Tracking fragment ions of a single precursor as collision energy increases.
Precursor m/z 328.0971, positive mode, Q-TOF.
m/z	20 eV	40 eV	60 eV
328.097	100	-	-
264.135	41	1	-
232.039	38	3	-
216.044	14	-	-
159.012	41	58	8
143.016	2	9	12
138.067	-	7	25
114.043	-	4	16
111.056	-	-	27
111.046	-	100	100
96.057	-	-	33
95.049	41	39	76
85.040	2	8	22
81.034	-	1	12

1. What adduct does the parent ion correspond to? [M+H]+
2. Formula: C13H17N3O5S
3. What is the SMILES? Cc1cc(S(=O)(=O)N2CCOC(c3nnc(C)o3)C2)c(C)o1
